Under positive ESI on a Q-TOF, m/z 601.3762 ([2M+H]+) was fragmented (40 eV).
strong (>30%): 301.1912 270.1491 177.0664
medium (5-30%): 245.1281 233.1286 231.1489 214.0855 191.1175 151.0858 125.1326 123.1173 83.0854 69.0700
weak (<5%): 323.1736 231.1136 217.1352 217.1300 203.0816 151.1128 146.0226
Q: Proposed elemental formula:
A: C18H24N2O2
Q: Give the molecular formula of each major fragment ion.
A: 301.1912 C18H25N2O2+; 270.1491 C17H20NO2+; 245.1281 C14H17N2O2+; 177.0664 C9H9N2O2+; 69.0700 C5H9+
Q: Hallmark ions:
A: 69.0700 = prenyl cation
Q: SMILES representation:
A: CNC(=O)c1cccc(NC(=O)C2C(C=C(C)C)C2(C)C)c1
